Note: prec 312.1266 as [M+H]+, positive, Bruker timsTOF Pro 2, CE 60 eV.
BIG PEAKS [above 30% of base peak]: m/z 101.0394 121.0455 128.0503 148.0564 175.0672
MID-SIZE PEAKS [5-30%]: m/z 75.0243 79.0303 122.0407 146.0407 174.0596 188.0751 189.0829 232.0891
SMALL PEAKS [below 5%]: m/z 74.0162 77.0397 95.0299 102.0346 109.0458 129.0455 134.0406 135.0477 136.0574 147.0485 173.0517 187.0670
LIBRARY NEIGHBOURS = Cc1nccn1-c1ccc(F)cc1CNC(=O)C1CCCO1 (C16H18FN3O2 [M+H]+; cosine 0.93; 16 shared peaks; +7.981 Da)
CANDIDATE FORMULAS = C10H22ClN5O2S (+3.4 ppm), C16H14FN5O (+3.5 ppm), C11H23ClN3O3P (+8.9 ppm); 35 CHNOPSFCl formulas within 10 ppm
FORMULA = C16H14FN5O
PRECURSOR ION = C16H15FN5O+
FRAGMENTS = 232.0891 C12H11FN3O+, 189.0829 C11H10FN2+, 188.0751 C11H9FN2+, 175.0672 C10H8FN2+, 174.0596 C10H7FN2+, 173.0517 C10H6FN2+, 146.0407 C9H5FN+, 122.0407 C7H5FN+
GROUPS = amide; benzene ring; imidazole; aryl fluoride
SMILES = Cc1nccn1-c1ccc(F)cc1CNC(=O)c1cnccn1
